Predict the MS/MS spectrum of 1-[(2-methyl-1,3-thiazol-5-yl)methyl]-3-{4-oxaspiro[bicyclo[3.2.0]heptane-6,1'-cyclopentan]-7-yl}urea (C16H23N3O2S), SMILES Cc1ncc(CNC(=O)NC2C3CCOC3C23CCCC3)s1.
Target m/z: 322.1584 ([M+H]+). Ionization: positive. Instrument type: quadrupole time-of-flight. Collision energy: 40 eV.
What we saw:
79.0545 6 C6H7+
81.0697 6 C6H9+
83.0491 8 C5H7O+
88.0217 11
91.0543 6 C7H7+
93.0701 4 C7H9+
100.0218 16 C4H6NS+
105.0704 7 C8H9+
107.0856 5 C8H11+
109.0654 3 C7H9O+
112.0220 34 C5H6NS+
133.1021 3 C10H13+
151.1125 9 C10H15O+
155.0281 100 C6H7N2OS+
168.1379 2 C10H18NO+
